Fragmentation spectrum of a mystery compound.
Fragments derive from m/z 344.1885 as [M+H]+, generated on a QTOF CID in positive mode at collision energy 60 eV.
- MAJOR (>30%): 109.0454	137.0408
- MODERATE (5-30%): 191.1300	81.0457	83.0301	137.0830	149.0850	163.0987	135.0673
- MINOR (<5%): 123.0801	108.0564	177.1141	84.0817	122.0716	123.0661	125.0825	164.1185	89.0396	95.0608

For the [M+H]+ case the neutral comes to 344.1885 - 1.0073 = 343.1812 Da.
36 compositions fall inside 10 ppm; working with C18H22FN5O (+1.1 ppm; RDBE 10).
How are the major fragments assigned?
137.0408 C8H6FO+, loss of C10H17N5
109.0454 C7H6F+, loss of C11H17N5O; fluorobenzyl
These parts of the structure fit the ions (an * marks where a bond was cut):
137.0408 *C(=O)c1cc(F)ccc1C
109.0454 *c1cc(F)ccc1C
Correct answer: c1cc(F)cc(C(=O)NCC2CCCN2c2cc(NC)ncn2)c1C with formula C18H22FN5O
Any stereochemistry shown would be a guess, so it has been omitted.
